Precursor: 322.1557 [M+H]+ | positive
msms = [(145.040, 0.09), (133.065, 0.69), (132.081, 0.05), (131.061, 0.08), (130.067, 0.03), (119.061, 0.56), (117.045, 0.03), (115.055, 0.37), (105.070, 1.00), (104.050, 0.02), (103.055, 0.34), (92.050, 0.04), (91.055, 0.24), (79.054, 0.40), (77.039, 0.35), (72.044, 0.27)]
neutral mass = 321.1477
candidate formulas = C19H19N3O2 (+2.2 ppm), C16H23ClF3N (+4.1 ppm), C15H25ClFNO3 (-7.1 ppm); 34 CHNOPSFCl formulas within 10 ppm
formula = C19H19N3O2
diagnostic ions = 91.055 = benzyl/tropylium, 77.039 = phenyl
groups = amide; alcohol; benzene ring; imidazole
smiles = O=C(CCn1cnc2ccccc21)NC1c2ccccc2CC1O
instrument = Bruker timsTOF Pro 2
collision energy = 60 eV
ccs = 174.0
